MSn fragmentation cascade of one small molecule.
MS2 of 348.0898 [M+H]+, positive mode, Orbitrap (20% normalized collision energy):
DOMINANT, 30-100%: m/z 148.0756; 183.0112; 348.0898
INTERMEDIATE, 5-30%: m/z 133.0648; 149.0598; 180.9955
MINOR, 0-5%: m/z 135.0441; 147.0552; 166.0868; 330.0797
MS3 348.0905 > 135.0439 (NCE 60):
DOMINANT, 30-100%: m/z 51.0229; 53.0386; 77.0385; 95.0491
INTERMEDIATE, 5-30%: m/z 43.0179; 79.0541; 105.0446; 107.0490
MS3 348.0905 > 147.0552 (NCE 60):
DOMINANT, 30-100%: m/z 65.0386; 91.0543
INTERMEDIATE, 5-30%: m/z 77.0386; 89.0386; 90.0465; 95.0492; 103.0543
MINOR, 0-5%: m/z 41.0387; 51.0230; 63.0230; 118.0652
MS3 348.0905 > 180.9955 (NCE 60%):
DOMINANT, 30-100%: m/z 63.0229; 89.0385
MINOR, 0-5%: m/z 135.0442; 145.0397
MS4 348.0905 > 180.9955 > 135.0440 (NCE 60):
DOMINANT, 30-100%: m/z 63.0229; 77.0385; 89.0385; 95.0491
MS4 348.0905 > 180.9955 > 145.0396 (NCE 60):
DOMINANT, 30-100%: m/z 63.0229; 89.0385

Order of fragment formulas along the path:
C17H18NO5S+ -(C9H11NO3S)-> C8H7O2+
C17H18NO5S+ -(C9H13NO2)-> C8H5O3S+
Question: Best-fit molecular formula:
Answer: C17H17NO5S
Question: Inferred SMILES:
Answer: O=C(O)c1cccc(CCNS(=O)(=O)c2ccc3c(c2)CCO3)c1
